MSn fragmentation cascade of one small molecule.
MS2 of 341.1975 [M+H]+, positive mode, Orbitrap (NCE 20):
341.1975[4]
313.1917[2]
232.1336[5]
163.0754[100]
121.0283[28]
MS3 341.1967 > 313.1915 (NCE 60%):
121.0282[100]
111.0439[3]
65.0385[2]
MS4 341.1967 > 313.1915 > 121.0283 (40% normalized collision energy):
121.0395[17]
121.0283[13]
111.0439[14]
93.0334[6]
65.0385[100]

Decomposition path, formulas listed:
C19H25N4O2+ -(N2)-> C19H25N2O2+ -(C12H20N2)-> C7H5O2+
{"formula": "C19H24N4O2", "smiles": "CC(C)Oc1ccc(C(=O)N2CCC(n3cc(C4CC4)nn3)C2)cc1"}
